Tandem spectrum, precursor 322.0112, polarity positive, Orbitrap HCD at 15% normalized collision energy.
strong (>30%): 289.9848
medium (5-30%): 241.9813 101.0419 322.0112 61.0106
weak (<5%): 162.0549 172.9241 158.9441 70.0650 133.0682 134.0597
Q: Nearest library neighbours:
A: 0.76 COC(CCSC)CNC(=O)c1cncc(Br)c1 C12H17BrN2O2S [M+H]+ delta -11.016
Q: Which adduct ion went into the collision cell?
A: [M+H]+
Q: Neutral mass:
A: 321.0034
Q: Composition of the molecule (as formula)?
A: C11H16BrNO3S
Q: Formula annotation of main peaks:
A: 289.9848 C10H13BrNO2S+; 241.9813 C9H9BrNO2+; 162.0549 C9H8NO2+; 101.0419 C5H9S+; 61.0106 C2H5S+
Q: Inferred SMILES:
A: COC(CCSC)CNC(=O)c1ccc(Br)o1
